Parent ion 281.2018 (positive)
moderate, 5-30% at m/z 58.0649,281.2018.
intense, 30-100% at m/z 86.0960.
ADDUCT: [M+H]+
FORMULA: C19H24N2
PRECURSOR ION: C19H25N2+
FRAGMENTS: 86.0960 C5H12N+, 58.0649 C3H8N+
NAME: imipramine
SMILES: CN(C)CCCN1c2ccccc2CCc2ccccc21
INSTRUMENT: Orbitrap ID-X
COLLISION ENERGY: 20% (normalized)
